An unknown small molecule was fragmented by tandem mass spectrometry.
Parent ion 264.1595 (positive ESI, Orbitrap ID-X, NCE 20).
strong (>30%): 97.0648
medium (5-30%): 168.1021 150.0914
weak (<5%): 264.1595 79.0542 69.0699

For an [M+H]+ ion, the uncharged species has mass 264.1595 - 1.0073 = 263.1522 Da.
5 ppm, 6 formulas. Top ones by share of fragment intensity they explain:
C15H21NO3 +0.3 ppm, 100%
C8H21N7OS -2.3 ppm, 91%
C9H22N5O2P +4.2 ppm, 91%
m/z 150.0914 cannot arise from C8H21N7OS, but from C15H21NO3 it is readily C9H12NO+.
The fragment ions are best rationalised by C15H21NO3 (delta +0.3 ppm, RDBE 6).
Taking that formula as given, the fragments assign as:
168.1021 C9H14NO2+, loss of C6H8O
150.0914 C9H12NO+, loss of C6H10O2
97.0648 C6H9O+, loss of C9H13NO2
Annotation: c1(OC)cc(CCO)ccc1NC(=O)C1CC1(C)C, C15H21NO3
Chiral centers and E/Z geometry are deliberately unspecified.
